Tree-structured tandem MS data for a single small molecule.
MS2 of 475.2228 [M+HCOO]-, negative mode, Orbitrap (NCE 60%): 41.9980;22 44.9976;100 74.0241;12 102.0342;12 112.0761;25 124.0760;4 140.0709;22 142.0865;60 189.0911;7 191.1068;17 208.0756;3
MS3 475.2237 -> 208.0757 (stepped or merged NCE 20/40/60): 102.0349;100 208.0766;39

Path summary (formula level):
C28H31N2O5- -(C14H21NO4)-> C14H10NO-
{"formula": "C27H30N2O3", "smiles": "O=C(NCC(O)(c1ccccc1)C1CCOCC1)NC(c1ccccc1)c1ccccc1"}
